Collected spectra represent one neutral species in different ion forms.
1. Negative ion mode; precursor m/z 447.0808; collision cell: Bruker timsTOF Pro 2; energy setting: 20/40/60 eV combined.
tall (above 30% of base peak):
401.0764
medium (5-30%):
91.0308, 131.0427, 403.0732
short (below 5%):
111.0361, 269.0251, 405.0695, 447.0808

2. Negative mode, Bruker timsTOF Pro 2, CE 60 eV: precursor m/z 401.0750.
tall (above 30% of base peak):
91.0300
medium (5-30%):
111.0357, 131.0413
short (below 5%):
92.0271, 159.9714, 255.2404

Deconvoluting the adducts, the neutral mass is 402.0826 from 447.0808 as [M+HCOO]-; 402.0823 from 401.0750 as [M-H]-.
Question: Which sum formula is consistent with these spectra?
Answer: C17H18Cl2F2N4O
Question: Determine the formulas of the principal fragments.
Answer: from the [M-H]- precursor, 131.0413 C5H5F2N2-, 111.0357 C5H4FN2-, 91.0300 C5H3N2-
Question: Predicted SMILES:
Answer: Cn1cc(C(=O)NC2CCCN(c3ccc(Cl)cc3Cl)C2)c(C(F)F)n1
